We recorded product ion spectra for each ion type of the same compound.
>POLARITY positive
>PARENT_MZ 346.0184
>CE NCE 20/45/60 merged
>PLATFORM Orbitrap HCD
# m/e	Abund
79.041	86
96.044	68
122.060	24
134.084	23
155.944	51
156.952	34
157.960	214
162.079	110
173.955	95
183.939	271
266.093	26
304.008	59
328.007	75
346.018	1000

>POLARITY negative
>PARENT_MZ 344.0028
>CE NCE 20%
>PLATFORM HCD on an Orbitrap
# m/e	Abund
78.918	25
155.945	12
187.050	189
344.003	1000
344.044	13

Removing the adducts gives 345.0111 from 346.0184 as [M+H]+, 345.0101 from 344.0028 as [M-H]-.
FORMULA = C15H12BrN3O2
FRAGMENTS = from the [M+H]+ precursor, 328.007 C15H11BrN3O+, 183.939 C6H3BrNO+, 162.079 C9H10N2O+, 157.960 C5H5BrN+, 79.041 C5H5N+
NAME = 5-BROMO-N-(2-OXO-1,2,3,4-TETRAHYDROQUINOLIN-6-YL)PYRIDINE-3-CARBOXAMIDE
SMILES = O=C1CCc2cc(NC(=O)c3cncc(Br)c3)ccc2N1
